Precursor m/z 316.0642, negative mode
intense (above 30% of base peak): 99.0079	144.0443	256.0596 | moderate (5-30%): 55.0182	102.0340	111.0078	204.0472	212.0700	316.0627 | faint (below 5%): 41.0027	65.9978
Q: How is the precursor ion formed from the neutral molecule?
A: [M-H]-
Q: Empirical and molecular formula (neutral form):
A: C16H15NO4S
Q: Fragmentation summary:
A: 256.0596 C14H10NO4-; 144.0443 C9H6NO-; 99.0079 C4H3O3-
Q: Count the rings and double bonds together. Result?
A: 10
Q: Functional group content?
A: carboxylic acid, lactam, ketone, thioether, benzene ring
Q: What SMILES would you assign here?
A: O=C(O)CC1CC(C(=O)c2ccccc2)=C2SCCN2C1=O
Q: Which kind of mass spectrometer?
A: Orbitrap ID-X
Q: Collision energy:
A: NCE 15/20/60 merged
